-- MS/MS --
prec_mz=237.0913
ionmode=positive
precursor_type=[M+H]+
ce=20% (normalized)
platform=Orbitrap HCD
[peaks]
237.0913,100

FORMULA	C16H12O2
RDBE	11
